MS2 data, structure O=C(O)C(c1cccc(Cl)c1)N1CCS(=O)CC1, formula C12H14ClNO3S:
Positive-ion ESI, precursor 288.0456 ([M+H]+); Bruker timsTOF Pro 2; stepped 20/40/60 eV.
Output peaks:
288.046|46% C12H15ClNO3S+ / 242.040|37% C11H13ClNOS+
169.006|19% C8H6ClO2+ / 141.011|25% C7H6ClO+
120.048|100% C4H10NOS+ / 113.015|28% C6H6Cl+
77.039|49% C6H5+
Collision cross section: 164.3
